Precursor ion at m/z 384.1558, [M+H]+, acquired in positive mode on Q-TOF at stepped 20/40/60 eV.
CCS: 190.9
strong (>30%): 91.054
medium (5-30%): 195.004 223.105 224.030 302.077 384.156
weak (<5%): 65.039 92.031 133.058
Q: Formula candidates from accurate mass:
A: C14H26ClF4NO4 (-0.3 ppm), C20H21N3O5 (+1.1 ppm), C18H23F2N3O2S (+1.6 ppm); 101 CHNOPSFCl formulas within 10 ppm
Q: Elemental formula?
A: C18H23F2N3O2S
Q: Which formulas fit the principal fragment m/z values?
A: 302.077 C12H14F2N3O2S+, 195.004 C5H5F2N2O2S+, 91.054 C7H7+
Q: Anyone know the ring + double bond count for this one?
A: 8
Q: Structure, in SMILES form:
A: O=S(=O)(c1cnn(CC(F)F)c1)N(Cc1ccccc1)C1CCCCC1
